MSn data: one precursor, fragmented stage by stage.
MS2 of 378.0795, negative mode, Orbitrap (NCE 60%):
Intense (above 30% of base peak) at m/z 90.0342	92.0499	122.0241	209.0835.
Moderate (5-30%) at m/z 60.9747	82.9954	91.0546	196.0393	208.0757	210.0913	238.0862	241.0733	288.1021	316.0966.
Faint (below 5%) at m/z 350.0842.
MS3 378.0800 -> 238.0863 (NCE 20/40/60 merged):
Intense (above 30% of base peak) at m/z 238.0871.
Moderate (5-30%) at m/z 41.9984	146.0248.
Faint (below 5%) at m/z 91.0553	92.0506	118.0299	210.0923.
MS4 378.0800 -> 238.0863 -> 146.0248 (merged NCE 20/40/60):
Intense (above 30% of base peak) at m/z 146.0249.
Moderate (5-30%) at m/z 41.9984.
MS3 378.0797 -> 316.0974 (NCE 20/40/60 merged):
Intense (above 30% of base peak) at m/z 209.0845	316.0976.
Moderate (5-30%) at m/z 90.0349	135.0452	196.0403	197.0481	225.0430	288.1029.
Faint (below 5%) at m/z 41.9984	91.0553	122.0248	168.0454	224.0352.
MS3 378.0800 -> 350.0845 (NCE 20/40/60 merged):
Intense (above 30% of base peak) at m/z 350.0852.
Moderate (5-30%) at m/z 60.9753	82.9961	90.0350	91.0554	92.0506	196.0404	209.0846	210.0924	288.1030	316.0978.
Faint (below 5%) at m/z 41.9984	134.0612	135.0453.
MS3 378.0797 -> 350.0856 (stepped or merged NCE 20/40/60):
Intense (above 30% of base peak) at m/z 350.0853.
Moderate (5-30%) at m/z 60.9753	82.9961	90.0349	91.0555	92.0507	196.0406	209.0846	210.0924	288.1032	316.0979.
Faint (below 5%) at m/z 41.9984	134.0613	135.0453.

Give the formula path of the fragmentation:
C21H16NO4S- -(C6H4O2S)-> C15H12NO2- -(C7H8)-> C8H4NO2-
C21H16NO4S- -(CH2OS)-> C20H14NO3-
C21H16NO4S- -(CO)-> C20H16NO3S-
C21H16NO4S- -(CO)-> C20H16NO3S-
Name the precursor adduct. [M-H]-. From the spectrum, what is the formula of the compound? C21H17NO4S. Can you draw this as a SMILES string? Cc1ccc(C(=O)Nc2cccc(C(=O)OCC(=O)c3cccs3)c2)cc1.
